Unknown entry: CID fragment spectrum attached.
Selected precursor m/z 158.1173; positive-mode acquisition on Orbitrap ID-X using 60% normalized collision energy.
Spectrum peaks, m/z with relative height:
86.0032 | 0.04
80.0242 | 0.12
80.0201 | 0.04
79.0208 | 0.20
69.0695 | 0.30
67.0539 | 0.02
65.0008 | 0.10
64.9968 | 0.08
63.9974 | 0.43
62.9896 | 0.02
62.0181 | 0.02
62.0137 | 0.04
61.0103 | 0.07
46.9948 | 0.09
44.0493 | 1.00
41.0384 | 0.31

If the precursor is [M+H]+, then M = 158.1173 - 1.0073 = 157.1100 Da.
The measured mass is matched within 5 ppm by C8H15NO2 alone (-1.6 ppm, RDBE 2).
Here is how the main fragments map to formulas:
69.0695 C5H9+, loss of C3H7NO2
44.0493 C2H6N+, loss of C6H10O2
41.0384 C3H5+, loss of C5H11NO2
Fragment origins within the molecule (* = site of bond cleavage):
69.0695 *C1CCCC1
ID: CC(NC1CCCC1)C(=O)O  FORMULA: C8H15NO2
